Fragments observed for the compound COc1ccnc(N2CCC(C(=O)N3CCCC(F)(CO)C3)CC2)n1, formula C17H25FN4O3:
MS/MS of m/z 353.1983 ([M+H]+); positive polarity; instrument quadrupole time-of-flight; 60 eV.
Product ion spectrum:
82.0292|77
96.0812|73
109.0404|688
138.0670|1000
164.0829|615
176.0833|145
190.0982|160
192.1136|257
